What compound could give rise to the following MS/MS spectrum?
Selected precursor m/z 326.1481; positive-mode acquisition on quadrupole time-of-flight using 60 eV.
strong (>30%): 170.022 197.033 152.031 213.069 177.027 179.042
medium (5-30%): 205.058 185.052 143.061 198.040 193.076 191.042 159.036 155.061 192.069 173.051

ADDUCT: [M+H]+
FORMULA: C16H18F3N3O
SMILES: N1(c2ccc(C(F)(F)F)c(C#N)c2)CCCC(C(=O)NCC)C1
